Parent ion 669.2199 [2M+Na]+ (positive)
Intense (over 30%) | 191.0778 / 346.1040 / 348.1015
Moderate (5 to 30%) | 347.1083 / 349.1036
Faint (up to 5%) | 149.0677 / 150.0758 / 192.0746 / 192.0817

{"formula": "C14H18ClN5O2", "precursor_ion": "C28H36Cl2N10NaO4+", "smiles": "n1nc(NC(=O)COc2cc(C)c(Cl)c(C)c2)nn1CCC", "name": "2-(4-chloro-3,5-dimethylphenoxy)-N-(2-propyl-2H-1,2,3,4-tetrazol-5-yl)acetamide", "instrument": "Bruker timsTOF Pro 2", "collision_energy": "60 eV", "ccs": "279.8"}
